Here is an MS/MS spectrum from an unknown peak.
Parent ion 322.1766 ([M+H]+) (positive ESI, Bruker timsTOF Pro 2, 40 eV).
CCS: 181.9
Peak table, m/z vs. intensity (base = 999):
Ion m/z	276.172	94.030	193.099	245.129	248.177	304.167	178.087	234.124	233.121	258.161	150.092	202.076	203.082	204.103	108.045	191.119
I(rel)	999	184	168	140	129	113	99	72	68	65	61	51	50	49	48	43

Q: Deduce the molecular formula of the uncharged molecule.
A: C16H23N3O4
Q: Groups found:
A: amide; lactam; phenol; alcohol; pyridine; piperazine
Q: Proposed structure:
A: CC(C)Cc1cc(C(=O)N2CCN(C)C(=O)C2CO)cc(O)n1
